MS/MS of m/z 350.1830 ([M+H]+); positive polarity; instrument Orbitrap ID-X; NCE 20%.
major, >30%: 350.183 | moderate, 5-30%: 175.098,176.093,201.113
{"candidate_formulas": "C17H19N9 (-1.8 ppm), C19H22F3N3 (-2.5 ppm), C14H28N3O5P (-2.7 ppm), C15H28ClN3O4 (-3.2 ppm); 16 CHNOPSFCl formulas within 5 ppm", "formula": "C17H19N9", "precursor_ion": "C17H20N9+", "fragments": "201.113 C11H13N4+; 176.093 C8H10N5+; 175.098 C9H11N4+", "rdbe": "13", "groups": "piperazine, imidazole, pyrazole, pyrimidine", "smiles": "Cc1cc2c(N3CCN(c4ncnc5c4ncn5C)CC3)nccn2n1"}
